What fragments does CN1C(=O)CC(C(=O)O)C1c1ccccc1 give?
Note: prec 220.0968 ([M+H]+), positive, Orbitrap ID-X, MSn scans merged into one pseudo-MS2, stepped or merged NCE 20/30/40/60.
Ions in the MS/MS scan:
220.097   57 = C12H14NO3+, 202.086   100 = C12H12NO2+, 189.055   3 = C11H9O3+, 176.107   32 = C11H14NO+,
174.091   28 = C11H12NO+, 161.060   6 = C10H9O2+, 145.065   4 = C10H9O+, 143.049   55 = C10H7O+,
133.065   4 = C9H9O+, 120.081   11 = C8H10N+, 119.085   2 = C9H11+, 117.070   71 = C9H9+,
115.054   85 = C9H7+, 105.070   2 = C8H9+, 91.054   20 = C7H7+, 89.038   3 = C7H5+,
58.029   83 = C2H4NO+, 42.034   3 = C2H4N+
